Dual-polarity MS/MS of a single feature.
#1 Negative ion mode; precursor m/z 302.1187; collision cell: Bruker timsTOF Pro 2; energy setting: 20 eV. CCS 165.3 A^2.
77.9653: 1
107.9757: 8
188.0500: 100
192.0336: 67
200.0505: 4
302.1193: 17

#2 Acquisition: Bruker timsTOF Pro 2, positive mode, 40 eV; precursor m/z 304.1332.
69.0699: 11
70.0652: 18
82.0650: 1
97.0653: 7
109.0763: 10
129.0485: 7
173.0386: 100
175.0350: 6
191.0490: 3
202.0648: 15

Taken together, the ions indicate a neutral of 303.1260 from 302.1187 as [M-H]-; 303.1259 from 304.1332 as [M+H]+.
1. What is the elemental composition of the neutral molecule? C12H21N3O4S
2. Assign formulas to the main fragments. from the [M+H]+ precursor, 202.0648 C7H12N3O2S+, 173.0386 C6H9N2O2S+, 109.0763 C6H9N2+, 70.0652 C4H8N+, 69.0699 C5H9+
3. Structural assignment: c1[nH]c(C(C)C)nc1S(=O)(=O)NCC(C(=O)O)C(C)C
